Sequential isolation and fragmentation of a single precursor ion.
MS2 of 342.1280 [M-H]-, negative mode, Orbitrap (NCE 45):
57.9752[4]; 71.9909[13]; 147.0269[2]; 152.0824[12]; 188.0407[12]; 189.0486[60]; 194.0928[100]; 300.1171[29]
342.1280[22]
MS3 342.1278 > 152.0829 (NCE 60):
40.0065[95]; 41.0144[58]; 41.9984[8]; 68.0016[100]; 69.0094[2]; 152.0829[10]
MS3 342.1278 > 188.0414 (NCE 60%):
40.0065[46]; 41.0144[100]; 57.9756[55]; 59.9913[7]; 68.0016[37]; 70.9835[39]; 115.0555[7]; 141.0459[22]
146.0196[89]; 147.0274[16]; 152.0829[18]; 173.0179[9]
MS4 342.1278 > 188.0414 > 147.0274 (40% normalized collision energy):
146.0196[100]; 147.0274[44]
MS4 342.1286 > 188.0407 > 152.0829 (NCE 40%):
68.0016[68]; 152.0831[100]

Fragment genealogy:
C18H20N3O2S- -(C8H12NO2)-> C10H8N2S- -(CHN2)-> C9H7S-
1. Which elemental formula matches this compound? C18H21N3O2S
2. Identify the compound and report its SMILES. CC(=O)N1CCC(C(=O)Nc2nc(-c3ccccc3C)cs2)CC1
